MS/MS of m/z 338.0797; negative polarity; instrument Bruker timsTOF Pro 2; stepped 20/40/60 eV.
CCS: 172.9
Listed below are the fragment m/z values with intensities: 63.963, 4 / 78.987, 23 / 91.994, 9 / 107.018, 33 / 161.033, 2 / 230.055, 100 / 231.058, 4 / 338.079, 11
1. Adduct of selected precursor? [M-H]-
2. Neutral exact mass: 339.0864
3. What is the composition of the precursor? C12H15F3N3O3S-
4. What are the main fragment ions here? 230.055 C9H7F3N3O-; 107.018 C3H7O2S-; 78.987 CH3O2S-; 63.963 O2S-
5. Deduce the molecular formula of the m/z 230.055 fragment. C9H7F3N3O-
6. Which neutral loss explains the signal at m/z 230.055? C3H8O2S
7. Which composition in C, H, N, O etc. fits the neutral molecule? C12H16F3N3O3S
8. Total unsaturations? 5
9. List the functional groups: amide, aniline nitrogen, pyridine, trifluoromethyl
10. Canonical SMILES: CC(C(=O)NCCNc1ccc(C(F)(F)F)cn1)S(C)(=O)=O
